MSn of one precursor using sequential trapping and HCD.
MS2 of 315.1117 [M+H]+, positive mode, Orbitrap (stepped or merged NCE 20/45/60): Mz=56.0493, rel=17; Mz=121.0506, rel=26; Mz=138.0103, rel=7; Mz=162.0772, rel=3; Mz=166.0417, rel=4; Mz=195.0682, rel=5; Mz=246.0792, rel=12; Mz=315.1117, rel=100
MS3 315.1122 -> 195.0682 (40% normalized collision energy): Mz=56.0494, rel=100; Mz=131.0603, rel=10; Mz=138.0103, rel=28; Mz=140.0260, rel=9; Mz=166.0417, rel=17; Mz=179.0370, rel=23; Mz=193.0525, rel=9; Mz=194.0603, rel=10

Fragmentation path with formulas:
C15H16ClN6+ -(C5H4N4)-> C10H12ClN2+
Which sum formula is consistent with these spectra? C15H15ClN6. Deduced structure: Clc1ccc(N2CCN(c3ccc4nncn4n3)CC2)cc1.
